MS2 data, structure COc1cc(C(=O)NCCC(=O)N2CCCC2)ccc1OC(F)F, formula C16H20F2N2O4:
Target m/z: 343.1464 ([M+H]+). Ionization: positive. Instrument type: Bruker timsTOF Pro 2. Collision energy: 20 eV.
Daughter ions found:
# m/z	相対強度	帰属
72.080	73	C4H10N+
126.092	51	C7H12NO+
201.036	52	C9H7F2O3+
230.063	5	C10H10F2NO3+
272.073	100	C12H12F2NO4+
325.137	3	C16H19F2N2O3+
343.147	84	C16H21F2N2O4+
CCS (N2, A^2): 184.8
